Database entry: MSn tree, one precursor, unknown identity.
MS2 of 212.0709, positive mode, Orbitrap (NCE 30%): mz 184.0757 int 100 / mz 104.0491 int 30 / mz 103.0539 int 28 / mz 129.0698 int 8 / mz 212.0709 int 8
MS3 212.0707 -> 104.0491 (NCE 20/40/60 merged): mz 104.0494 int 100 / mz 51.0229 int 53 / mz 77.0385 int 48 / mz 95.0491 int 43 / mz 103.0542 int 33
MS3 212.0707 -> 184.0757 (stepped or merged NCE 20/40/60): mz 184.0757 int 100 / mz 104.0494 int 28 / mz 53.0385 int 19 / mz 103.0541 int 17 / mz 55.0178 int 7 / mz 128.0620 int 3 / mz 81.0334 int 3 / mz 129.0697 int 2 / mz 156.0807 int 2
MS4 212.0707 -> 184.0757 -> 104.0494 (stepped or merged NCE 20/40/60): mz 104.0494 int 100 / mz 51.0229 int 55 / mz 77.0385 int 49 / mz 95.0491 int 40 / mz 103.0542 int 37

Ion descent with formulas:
C13H10NO2+ -(CO)-> C12H10NO+
ADDUCT	[M+H-H2O]+
FORMULA	C13H11NO3
NAME	5-CYCLOPROPYL-2-PHENYL-1,3-OXAZOLE-4-CARBOXYLIC ACID
SMILES	O=C(O)c1nc(-c2ccccc2)oc1C1CC1
